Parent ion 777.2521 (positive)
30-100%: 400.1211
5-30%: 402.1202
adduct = [2M+Na]+
formula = C20H19N5OS
instrument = Bruker timsTOF Pro 2
collision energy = 20 eV
ccs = 267.5
